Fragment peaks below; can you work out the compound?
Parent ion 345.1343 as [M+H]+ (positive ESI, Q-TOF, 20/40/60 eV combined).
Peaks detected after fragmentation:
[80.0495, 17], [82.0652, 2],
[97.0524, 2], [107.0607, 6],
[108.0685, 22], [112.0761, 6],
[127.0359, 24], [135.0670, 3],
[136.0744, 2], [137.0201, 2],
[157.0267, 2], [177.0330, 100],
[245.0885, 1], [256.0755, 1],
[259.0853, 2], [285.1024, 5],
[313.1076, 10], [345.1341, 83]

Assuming [M+H]+, what neutral mass results? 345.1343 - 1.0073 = 344.1270 Da.
Mass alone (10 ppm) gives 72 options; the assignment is C15H16F4N4O, error +2.9 ppm, RDBE 8.
Assign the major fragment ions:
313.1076 C14H13F4N4+, loss of methanol (CH4O)
135.0670 C6H7N4+, loss of C9H10F4O
127.0359 C7H5F2+, loss of C8H12F2N4O
112.0761 C6H10NO+, loss of C9H7F4N3
108.0685 C6H8N2+, loss of C9H9F4N2O
107.0607 C6H7N2+, loss of C9H10F4N2O
80.0495 C5H6N+, loss of C10H11F4N3O
Formula C15H16F4N4O - structure COC1CN(Cc2cc(C(F)(F)F)ccc2F)CC1c1c[nH]nn1.
